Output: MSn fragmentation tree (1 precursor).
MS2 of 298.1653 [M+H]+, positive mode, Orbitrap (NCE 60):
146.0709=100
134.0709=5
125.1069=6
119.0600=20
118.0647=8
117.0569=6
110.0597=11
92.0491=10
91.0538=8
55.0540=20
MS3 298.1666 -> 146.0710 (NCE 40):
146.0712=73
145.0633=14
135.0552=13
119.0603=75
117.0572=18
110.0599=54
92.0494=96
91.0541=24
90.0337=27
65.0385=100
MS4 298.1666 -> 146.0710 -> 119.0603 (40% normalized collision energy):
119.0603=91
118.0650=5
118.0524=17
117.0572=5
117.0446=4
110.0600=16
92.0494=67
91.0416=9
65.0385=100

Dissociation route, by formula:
C16H20N5O+ -(C8H12N2O)-> C8H8N3+ -(CHN)-> C7H7N2+
Question: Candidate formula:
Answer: C16H19N5O
Question: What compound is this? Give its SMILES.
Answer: Cc1cnc2c(cnn2Cc2nc(C3CCCCC3)no2)c1
